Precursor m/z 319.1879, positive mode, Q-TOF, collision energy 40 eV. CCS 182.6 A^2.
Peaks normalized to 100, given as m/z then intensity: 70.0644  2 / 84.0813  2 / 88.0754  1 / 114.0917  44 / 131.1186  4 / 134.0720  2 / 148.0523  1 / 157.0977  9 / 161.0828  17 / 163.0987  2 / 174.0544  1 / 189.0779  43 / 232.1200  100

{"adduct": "[M+H]+", "formula": "C15H22N6O2", "smiles": "Cc1nn(C)c2ncc(NC(=O)NCCN3CCOCC3)cc12"}
